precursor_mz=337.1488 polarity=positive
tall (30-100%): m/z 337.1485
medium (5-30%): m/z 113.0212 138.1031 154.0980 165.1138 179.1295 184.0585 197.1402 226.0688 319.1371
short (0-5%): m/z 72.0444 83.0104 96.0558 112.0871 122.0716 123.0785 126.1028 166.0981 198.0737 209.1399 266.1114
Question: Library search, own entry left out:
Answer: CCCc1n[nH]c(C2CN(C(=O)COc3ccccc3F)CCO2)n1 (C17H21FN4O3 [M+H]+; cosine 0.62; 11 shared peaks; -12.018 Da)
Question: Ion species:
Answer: [M+H]+
Question: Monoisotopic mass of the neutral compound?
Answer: 336.1409
Question: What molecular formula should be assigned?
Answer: C13H19F3N4O3
Question: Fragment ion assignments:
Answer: 226.0688 C8H11F3NO3+; 197.1402 C9H17N4O+; 184.0585 C6H9F3NO2+; 179.1295 C9H15N4+; 165.1138 C8H13N4+; 154.0980 C7H12N3O+; 138.1031 C7H12N3+; 113.0212 C3H4F3O+
Question: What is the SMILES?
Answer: CC(C)c1n[nH]c(C2CN(C(=O)COCC(F)(F)F)CCO2)n1
Question: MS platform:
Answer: Bruker timsTOF Pro 2
Question: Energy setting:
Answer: 20/40/60 eV combined
Question: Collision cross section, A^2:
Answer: 167.0
